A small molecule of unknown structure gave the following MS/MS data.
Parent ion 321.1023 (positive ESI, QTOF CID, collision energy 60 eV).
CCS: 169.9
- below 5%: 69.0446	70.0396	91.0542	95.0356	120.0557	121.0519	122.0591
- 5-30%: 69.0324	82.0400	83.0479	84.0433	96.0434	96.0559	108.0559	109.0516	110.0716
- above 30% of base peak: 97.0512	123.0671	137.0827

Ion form [M+H]+; neutral M computed as 321.1023 - 1.0073 = 320.0950.
formula_candidates=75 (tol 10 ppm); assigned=C14H16N4O3S; error=+2.2 ppm; rdbe=9
MS2 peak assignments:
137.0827 C6H9N4+, loss of C8H8O3S
123.0671 C5H7N4+, loss of C9H10O3S
110.0716 C5H8N3+, loss of C9H9NO3S
109.0516 C4H5N4+, loss of C10H12O3S
97.0512 C3H5N4+, loss of C11H12O3S
Fragment-to-structure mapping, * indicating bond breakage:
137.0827 *N1CC(C)Cn2ncnc21
123.0671 *C1CN(*)c2ncnn2C1
110.0716 *c1ncnn1CC(*)C
Correct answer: C1OCc2cc(S(=O)(=O)N3CC(C)Cn4ncnc43)ccc21 with formula C14H16N4O3S
